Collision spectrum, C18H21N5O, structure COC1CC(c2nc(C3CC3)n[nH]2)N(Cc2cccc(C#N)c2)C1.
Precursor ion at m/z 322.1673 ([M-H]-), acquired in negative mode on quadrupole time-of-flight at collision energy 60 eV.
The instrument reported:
91.0310=136 102.0356=358 104.0371=70 116.0516=52 121.0645=1000 122.0727=119 132.0581=40 134.0729=266 146.0734=50 147.0814=55 158.0695=40 160.0888=181 167.0627=96 173.0833=275 185.0835=34 248.0971=45
